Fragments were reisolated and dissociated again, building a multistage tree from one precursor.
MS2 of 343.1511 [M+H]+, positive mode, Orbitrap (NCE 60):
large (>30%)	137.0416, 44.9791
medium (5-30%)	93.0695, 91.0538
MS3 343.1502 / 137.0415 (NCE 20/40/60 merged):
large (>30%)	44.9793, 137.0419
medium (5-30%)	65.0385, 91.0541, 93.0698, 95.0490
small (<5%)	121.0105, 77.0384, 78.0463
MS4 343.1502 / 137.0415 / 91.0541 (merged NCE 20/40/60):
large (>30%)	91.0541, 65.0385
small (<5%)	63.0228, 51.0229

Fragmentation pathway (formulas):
C16H27N2O2S2+, minus C8H18N2O2S gives C8H9S+, minus CH2S gives C7H7+
{"formula": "C16H26N2O2S2", "smiles": "c1cccc(SC)c1CN1CCC(CNS(=O)(=O)CC)CC1"}
